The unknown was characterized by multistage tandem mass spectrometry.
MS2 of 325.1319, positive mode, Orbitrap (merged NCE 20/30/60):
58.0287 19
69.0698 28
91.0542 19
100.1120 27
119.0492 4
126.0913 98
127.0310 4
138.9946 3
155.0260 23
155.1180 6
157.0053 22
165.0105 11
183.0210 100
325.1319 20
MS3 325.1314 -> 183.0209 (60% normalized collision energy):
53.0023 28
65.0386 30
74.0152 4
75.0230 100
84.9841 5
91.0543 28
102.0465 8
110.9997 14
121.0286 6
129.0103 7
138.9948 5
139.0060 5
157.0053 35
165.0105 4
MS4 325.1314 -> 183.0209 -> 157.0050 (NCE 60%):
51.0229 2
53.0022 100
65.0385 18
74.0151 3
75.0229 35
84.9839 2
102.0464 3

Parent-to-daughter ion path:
C16H22ClN2O3+ -(C7H14N2O)-> C9H8ClO2+ -(C2H2)-> C7H6ClO2+
Adduct	[M+H]+
Formula	C16H21ClN2O3
Name	1-[(8-chloro-2,3-dihydro-1,4-benzodioxin-6-yl)methyl]-3-cyclopentyl-3-methylurea
Smiles	CN(C(=O)NCc1cc(Cl)c2c(c1)OCCO2)C1CCCC1
